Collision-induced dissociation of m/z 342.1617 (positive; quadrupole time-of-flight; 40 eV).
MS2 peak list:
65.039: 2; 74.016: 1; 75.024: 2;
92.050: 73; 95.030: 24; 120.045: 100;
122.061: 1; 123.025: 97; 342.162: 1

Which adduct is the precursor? [M+H]+
Elemental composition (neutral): C19H20FN3O2
Propose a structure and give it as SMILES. Cc1cncc(C(=O)N2CCCN(C(=O)c3cccc(F)c3)CC2)c1
